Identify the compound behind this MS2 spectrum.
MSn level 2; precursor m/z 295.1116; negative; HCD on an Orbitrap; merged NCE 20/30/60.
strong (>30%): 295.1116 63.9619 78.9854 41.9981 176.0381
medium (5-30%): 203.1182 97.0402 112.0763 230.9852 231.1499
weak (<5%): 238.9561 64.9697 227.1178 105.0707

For [M-H]- the neutral molecule weighs 295.1116 + 1.0073 = 296.1189.
Note: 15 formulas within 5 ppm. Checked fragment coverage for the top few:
C9H21ClN6OS +0.9 ppm, 34%
C8H21N6O2PS +1.5 ppm, 82%
C11H18F2N2O5 +1.7 ppm, 30%
C14H20N2O3S -2.0 ppm, 97%
C12H14F2N6O -2.8 ppm, 43%
The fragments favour C14H20N2O3S (-2.0 ppm; RDBE 6).
With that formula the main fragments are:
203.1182 C12H15N2O-, loss of C2H4O2S
176.0381 C6H10NO3S-, loss of C8H9N
112.0763 C6H10NO-, loss of C8H9NO2S
97.0402 C4H5N2O-, loss of C10H14O2S
78.9854 CH3O2S-, loss of C13H16N2O
63.9619 O2S-, loss of C14H19N2O
41.9981 CNO-, loss of C13H19NO2S; cyanate
ID: Cc1cccc(CNC2(C(N)=O)CCS(=O)(=O)CC2)c1  FORMULA: C14H20N2O3S
